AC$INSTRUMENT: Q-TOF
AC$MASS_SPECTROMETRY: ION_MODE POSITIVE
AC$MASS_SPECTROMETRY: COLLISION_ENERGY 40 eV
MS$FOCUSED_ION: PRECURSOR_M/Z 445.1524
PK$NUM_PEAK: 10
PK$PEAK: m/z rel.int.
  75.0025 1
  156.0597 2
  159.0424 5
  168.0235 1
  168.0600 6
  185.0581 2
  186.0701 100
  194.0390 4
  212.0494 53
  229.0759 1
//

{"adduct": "[M+H]+", "fragments": "186.0701 C7H12N3OS+; 159.0424 C8H6F3+", "formula": "C19H23F3N4O3S", "groups": "methoxy; urea; benzene ring; trifluoromethyl", "smiles": "COCCC(NC(=O)Nc1nnc(C2CCOCC2)s1)c1cccc(C(F)(F)F)c1", "name": "1-{3-methoxy-1-[3-(trifluoromethyl)phenyl]propyl}-3-[5-(oxan-4-yl)-1,3,4-thiadiazol-2-yl]urea"}
